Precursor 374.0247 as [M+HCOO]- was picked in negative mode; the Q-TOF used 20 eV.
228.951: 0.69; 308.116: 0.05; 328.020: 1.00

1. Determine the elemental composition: C13H16BrNO4
2. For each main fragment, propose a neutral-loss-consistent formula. 328.020 C13H15BrNO4-
3. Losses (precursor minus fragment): CH2O2 (formic acid from the adduct) to 328.020
4. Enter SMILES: COc1cc(Br)cc(C(=O)N2CC(O)CC2CO)c1
